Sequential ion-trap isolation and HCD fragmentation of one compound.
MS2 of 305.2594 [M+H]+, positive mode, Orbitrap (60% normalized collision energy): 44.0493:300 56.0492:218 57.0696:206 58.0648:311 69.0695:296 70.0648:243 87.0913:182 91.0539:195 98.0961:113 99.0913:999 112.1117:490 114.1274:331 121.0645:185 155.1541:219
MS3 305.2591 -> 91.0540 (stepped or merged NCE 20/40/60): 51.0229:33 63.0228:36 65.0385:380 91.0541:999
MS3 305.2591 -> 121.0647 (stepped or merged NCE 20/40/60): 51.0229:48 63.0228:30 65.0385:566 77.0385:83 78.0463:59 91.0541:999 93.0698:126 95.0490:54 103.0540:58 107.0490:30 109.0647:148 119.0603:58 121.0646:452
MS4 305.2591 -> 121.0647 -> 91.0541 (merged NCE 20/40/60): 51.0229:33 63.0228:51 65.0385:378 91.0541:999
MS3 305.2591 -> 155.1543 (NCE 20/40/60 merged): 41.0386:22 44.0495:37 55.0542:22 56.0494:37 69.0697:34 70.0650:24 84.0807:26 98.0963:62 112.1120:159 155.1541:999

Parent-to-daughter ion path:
C19H33N2O+ -(C12H26N2O)-> C7H7+
C19H33N2O+ -(C11H24N2)-> C8H9O+ -(CH2O)-> C7H7+
C19H33N2O+ -(C10H14O)-> C9H19N2+
Formula	C19H32N2O
Smiles	CC(C)(C)c1ccccc1OCCCCCN1CCNCC1
Name	2-tert-butylphenyl 5-(1-piperazinyl)pentyl ether
